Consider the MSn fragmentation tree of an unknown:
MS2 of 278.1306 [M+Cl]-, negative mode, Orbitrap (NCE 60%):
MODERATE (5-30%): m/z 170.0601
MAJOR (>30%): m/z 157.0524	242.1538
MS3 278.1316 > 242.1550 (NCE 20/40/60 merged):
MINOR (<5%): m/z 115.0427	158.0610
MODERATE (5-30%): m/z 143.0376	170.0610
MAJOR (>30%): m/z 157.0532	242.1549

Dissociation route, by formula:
C16H21ClNO- -(ClH)-> C16H20NO-
Neutral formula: C16H21NO. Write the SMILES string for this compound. CCCCCCCc1cc(=O)c2ccccc2[nH]1. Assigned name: 2-heptylquinolin-4(1H)-one.
